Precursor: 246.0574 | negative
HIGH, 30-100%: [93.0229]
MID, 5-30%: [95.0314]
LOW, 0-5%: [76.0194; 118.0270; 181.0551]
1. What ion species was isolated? [M-H]-
2. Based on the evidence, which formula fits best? C13H10FNO3
3. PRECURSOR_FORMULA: C13H9FNO3-
4. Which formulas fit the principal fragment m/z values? 95.0314 C6H4F-; 76.0194 C5H2N-
5. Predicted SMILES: O=C(O)c1ccc(OCc2ccccc2F)nc1
6. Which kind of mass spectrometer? Bruker timsTOF Pro 2
7. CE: 40 eV
8. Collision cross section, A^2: 162.4
